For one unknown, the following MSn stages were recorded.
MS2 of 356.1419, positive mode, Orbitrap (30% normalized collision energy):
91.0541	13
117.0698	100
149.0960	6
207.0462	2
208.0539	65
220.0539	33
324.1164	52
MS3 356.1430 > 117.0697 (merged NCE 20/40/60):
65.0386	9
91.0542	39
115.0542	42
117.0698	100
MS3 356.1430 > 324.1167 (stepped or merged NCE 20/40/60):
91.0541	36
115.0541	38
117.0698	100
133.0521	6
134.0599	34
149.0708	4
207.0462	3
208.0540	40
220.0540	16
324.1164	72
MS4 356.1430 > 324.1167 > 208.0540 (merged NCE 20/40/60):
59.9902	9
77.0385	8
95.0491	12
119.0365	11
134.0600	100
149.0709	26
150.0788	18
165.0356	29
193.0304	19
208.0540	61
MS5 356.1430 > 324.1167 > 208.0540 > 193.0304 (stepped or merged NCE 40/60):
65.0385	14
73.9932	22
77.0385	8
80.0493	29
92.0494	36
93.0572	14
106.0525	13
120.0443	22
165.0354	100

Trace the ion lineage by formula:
C19H22N3O2S+ -(C10H13N3O2S)-> C9H9+
C19H22N3O2S+ -(CH4O)-> C18H18N3OS+ -(C9H8)-> C9H10N3OS+ -(CH3)-> C8H7N3OS+
So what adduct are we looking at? [M+H]+. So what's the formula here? C19H21N3O2S. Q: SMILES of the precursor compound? COc1ccc(-c2nc(SCC(Cc3ccccc3)OC)n[nH]2)cc1.
